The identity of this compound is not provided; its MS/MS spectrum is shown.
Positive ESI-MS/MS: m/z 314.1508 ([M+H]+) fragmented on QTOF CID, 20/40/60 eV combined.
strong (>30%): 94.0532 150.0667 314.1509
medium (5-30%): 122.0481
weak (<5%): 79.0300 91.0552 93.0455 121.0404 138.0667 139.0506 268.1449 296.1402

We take [M+H]+, so the intact neutral weighs 314.1508 - 1.0073 = 313.1435 Da.
Only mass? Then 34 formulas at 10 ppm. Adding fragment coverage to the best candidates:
C14H20FN3O4 -0.8 ppm, 100%
C15H24NO4P -2.5 ppm, 100%
C17H19N3O3 +2.8 ppm, 100%
C11H20N7O2P +6.1 ppm, 100%
Parsimony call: C17H19N3O3 (+2.8 ppm, RDBE 10) beats C14H20FN3O4, which covers the fragments equally but needs more heteroatom kinds.
Fragments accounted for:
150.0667 C7H8N3O+, loss of C10H12O2
122.0481 C6H6N2O+, loss of C11H14NO2
94.0532 C5H6N2+, loss of C12H14NO3
79.0300 C4H3N2+, loss of C13H17NO3
Best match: CCC(CNC(=O)c1cnnc(C)c1)(C(=O)O)c1ccccc1 [C17H19N3O3]
